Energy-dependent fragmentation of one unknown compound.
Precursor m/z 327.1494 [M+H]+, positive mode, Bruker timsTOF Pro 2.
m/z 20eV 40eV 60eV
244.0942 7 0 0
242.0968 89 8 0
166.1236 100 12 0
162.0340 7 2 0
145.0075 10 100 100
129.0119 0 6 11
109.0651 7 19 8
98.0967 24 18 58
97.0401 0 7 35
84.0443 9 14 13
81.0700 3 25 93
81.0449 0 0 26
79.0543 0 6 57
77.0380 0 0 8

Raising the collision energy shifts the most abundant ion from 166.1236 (C10H16NO+) to 145.0075 (C4H5N2O2S+).
What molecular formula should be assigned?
C14H22N4O3S
Assigned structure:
C1CCCC(NS(=O)(=O)c2cnn(C)c2)(C(=O)NCC=C)C1
